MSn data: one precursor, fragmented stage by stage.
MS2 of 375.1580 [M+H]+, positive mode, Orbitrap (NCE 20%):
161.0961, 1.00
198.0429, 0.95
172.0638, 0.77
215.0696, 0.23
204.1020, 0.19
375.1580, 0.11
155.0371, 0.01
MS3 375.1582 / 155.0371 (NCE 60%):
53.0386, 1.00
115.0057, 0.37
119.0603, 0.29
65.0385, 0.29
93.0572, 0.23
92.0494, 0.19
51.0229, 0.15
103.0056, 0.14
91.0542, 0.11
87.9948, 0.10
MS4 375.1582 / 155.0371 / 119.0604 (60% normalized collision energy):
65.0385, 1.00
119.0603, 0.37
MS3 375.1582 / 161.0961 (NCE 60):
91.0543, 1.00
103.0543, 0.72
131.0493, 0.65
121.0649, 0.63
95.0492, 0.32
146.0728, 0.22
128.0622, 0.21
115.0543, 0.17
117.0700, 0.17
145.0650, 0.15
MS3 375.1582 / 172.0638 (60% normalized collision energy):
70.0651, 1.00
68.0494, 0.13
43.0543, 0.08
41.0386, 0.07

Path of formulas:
C19H24ClN4O2+, minus C12H16N2O2 gives C7H8ClN2+, minus ClH gives C7H7N2+
C19H24ClN4O2+, minus C8H11ClN4O gives C11H13O+
C19H24ClN4O2+, minus C12H13NO2 gives C7H11ClN3+
FORMULA: C19H23ClN4O2
SMILES: c1ccc(OC)c(C2(CNC(=O)N3CCC(n4cc(Cl)cn4)C3)CC2)c1
